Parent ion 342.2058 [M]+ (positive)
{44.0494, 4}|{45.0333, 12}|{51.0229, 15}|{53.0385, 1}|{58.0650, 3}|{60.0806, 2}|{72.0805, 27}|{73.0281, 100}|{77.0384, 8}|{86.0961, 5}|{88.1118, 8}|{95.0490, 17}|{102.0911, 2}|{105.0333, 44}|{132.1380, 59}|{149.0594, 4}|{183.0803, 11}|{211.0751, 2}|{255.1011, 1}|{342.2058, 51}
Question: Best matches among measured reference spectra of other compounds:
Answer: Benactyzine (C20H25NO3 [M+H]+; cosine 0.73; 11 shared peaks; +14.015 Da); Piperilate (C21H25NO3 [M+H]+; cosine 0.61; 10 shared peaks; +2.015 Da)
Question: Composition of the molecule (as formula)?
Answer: C21H28NO3+
Question: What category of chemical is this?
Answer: Benzene and substituted derivatives / Diphenylmethanes
Question: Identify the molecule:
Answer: Methylbenactyzium
Question: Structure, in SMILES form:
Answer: CC[N+](C)(CC)CCOC(=O)C(O)(c1ccccc1)c1ccccc1
Question: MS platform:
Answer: Orbitrap ID-X, MSn scans merged into one pseudo-MS2
Question: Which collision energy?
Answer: merged NCE 20/30/40/60
